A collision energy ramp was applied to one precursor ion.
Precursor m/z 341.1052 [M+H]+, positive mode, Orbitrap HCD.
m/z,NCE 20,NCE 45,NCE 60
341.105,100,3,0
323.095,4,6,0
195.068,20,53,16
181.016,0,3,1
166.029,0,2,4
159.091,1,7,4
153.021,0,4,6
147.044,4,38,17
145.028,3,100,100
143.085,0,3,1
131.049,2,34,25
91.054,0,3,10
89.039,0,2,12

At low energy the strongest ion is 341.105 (C19H18ClN2O2+), but at high energy 145.028 (C9H5O2+) outgrows it.
1. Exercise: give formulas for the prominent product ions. 195.068 C10H12ClN2+, 147.044 C9H7O2+, 145.028 C9H5O2+, 89.039 C7H5+
2. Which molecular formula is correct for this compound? C19H17ClN2O2
3. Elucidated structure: c1ccc(Cl)c(N2CCCC2)c1NC(=O)c1cc2ccccc2o1
